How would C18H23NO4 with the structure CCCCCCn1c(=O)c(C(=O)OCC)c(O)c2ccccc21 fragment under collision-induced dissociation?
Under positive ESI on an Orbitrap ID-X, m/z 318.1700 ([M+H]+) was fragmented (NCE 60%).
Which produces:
43.054: 13 C3H7+
92.049: 19
120.044: 98
188.034: 49 C10H6NO3+
190.050: 13 C10H8NO3+
206.045: 100 C10H8NO4+
272.128: 10 C16H18NO3+
290.139: 12 C16H20NO4+
